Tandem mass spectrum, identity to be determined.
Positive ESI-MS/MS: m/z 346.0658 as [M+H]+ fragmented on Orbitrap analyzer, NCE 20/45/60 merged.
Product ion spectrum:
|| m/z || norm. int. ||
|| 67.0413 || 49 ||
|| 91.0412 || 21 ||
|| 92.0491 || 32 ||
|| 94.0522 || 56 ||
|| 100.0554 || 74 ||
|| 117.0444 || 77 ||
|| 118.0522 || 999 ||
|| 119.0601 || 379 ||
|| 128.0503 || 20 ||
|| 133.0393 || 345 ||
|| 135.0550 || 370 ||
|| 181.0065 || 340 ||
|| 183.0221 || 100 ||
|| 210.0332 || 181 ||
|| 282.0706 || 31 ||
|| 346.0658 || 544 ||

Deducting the [M+H]+ adduct from the precursor gives 346.0658 - 1.0073 = 345.0585 Da.
54 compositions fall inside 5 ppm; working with C13H13F2N3O4S (-2.8 ppm; RDBE 8).
Main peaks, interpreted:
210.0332 C8H8N3O2S+, loss of C5H6F2O2
183.0221 C7H7N2O2S+, loss of C6H7F2NO2
181.0065 C7H5N2O2S+, loss of C6H9F2NO2
119.0601 C7H7N2+, loss of C6H7F2NO4S
118.0522 C7H6N2+, loss of C6H8F2NO4S
Pretty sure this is c1ccc2c(S(=O)(=O)N3CCC(F)(F)C(C(=O)O)C3)c[nH]c2n1 - formula checks out as C13H13F2N3O4S.
